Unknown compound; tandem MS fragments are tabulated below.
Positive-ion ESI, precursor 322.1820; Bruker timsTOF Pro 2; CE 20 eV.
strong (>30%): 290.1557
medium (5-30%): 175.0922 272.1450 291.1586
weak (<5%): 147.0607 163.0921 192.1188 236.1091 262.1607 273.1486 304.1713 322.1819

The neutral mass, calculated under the [M+H]+ assumption, is 322.1820 - 1.0073 = 321.1747 Da.
Formula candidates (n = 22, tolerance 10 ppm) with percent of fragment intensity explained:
C11H24FN7OS 0.0 ppm, 74%
C18H24FNO3 +2.2 ppm, 85%
C8H22F3N7O3 +3.4 ppm, 75%
C18H24FNO3 was retained as the molecular formula: +2.2 ppm, RDBE 7, best fragment agreement.
Formulas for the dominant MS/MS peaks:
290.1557 C17H21FNO2+, loss of methanol (CH4O)
272.1450 C17H19FNO+, loss of CH6O2
236.1091 C13H15FNO2+, loss of C5H10O
175.0922 C12H12F+, loss of C6H13NO3
Cleaved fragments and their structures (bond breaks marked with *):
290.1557 *C(C(=O)N1CCC(O)(Cc2cccc(F)c2)CC1)C1CC1
272.1450 *C(C(=O)N1CCC(*)(Cc2cccc(F)c2)CC1)C1CC1
236.1091 *C(=O)N1CCC(O)(Cc2cccc(F)c2)CC1
Our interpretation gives 2-cyclopropyl-1-{4-[(3-fluorophenyl)methyl]-4-hydroxypiperidin-1-yl}-2-methoxyethan-1-one (C18H24FNO3): COC(C(=O)N1CCC(O)(Cc2cccc(F)c2)CC1)C1CC1
